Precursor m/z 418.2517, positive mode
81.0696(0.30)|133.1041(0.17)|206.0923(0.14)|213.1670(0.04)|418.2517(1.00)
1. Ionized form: [M+H]+
2. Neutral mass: 417.2448
3. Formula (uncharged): C22H35N3O3Si
4. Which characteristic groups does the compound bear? ester, benzene ring, imidazole
5. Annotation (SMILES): CCOC(=O)c1ccc2c(c1)nc(N)n2C1CCC(O[Si](C)(C)C(C)(C)C)CC1
6. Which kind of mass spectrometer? Orbitrap ID-X
7. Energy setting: NCE 20%
